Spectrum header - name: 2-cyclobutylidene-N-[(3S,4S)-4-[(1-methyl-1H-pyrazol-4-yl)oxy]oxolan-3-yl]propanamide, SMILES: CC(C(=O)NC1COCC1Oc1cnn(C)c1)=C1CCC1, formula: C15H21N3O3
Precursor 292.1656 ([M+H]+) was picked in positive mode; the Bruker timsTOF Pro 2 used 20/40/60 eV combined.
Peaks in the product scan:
MZ	77.039	79.055	81.070	109.065	150.092	167.082	178.123	184.109	292.166
Abundance	9	38	42	100	3	2	8	2	9
ion	C6H5+	C6H7+	C6H9+	C7H9O+	C9H12NO+	C8H11N2O2+	C11H16NO+	C8H14N3O2+	C15H22N3O3+
